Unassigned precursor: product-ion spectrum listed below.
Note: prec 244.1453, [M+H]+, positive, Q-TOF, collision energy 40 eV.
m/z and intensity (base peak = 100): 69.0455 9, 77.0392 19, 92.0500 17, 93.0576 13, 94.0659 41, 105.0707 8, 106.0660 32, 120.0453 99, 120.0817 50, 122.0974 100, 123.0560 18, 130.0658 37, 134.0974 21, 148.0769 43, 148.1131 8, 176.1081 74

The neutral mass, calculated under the [M+H]+ assumption, is 244.1453 - 1.0073 = 243.1380 Da.
Tolerance 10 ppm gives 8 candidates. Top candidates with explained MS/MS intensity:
C11H18FN3O2 -1.2 ppm, 57%
C6H19ClFN7 +2.4 ppm, 63%
C12H22NO2P -3.3 ppm, 52%
C14H17N3O +3.5 ppm, 100%
C7H14FN9 +9.9 ppm, 60%
Peak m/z 176.1081 is consistent with C11H14NO+, a subformula of C14H17N3O but not of C6H19ClFN7.
C14H17N3O was retained as the molecular formula: +3.5 ppm, RDBE 8, best fragment agreement.
Main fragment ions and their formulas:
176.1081 C11H14NO+, loss of C3H4N2
148.0769 C9H10NO+, loss of C5H8N2
134.0974 C9H12N+, loss of C5H6N2O
130.0658 C9H8N+, loss of C5H10N2O
122.0974 C8H12N+, loss of C6H6N2O
120.0817 C8H10N+, loss of C6H8N2O
120.0453 C7H6NO+, loss of C7H12N2
106.0660 C7H8N+, loss of C7H10N2O
94.0659 C6H8N+, loss of C8H10N2O
So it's c1ccccc1N(CC)C(=O)CCn1cccn1, which fits C14H17N3O.
